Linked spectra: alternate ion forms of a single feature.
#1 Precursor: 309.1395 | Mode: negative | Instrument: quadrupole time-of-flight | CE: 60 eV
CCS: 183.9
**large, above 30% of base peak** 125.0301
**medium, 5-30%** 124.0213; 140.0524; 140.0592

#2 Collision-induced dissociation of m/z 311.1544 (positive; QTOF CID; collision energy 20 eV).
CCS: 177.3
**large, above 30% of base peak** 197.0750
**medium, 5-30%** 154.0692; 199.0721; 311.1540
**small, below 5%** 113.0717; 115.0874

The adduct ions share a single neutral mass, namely 310.1468 from 309.1395 as [M-H]-, 310.1471 from 311.1544 as [M+H]+.
Q: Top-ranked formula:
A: C14H22N4O2S
Q: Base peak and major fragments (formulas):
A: from the [M+H]+ precursor, 197.0750 C9H13N2OS+, 154.0692 C8H12NS+, 115.0874 C5H11N2O+
Q: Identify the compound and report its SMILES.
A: CC1CN(C(=O)NCc2nc(C(C)(C)C)cs2)CC(=O)N1
Q: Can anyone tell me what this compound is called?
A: N-[(4-tert-butyl-1,3-thiazol-2-yl)methyl]-3-methyl-5-oxopiperazine-1-carboxamide
